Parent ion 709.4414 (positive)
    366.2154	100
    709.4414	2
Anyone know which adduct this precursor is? [2M+Na]+. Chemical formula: C20H29N3O2. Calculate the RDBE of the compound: 8. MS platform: Bruker timsTOF Pro 2. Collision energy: 20 eV. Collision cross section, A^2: 259.5.
